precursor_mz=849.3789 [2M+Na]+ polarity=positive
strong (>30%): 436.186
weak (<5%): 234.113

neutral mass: 413.1951
formula: C22H27N3O5
precursor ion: C44H54N6NaO10+
smiles: COc1ccccc1C(=O)NC(C(=O)N1CCN(C(=O)c2ccco2)CC1)C(C)C
instrument: Bruker timsTOF Pro 2
collision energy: 40 eV
ccs: 277.9
